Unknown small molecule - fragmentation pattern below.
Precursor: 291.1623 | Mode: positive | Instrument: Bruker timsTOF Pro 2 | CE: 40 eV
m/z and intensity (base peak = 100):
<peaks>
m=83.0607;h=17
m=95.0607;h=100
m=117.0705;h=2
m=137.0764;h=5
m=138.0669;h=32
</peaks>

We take [M+H]+, so the intact neutral weighs 291.1623 - 1.0073 = 290.1550 Da.
Elemental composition C15H19FN4O (+2.5 ppm, RDBE 8), picked from 17 formulas within 10 ppm.
Given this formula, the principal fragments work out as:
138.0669 C6H8N3O+, loss of C9H12FN
137.0764 C9H10F+, loss of C6H10N4O
95.0607 C5H7N2+, loss of C10H13FN2O
83.0607 C4H7N2+, loss of C11H13FN2O
Assign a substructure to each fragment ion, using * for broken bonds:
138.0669 *C(=O)NCc1cnn(C)c1
137.0764 *CCc1ccc(F)cc1C
95.0607 *Cc1cnn(C)c1
83.0607 *c1cnn(C)c1
Output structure Cc1cc(F)ccc1CCNC(=O)NCc1cnn(C)c1, formula C15H19FN4O.
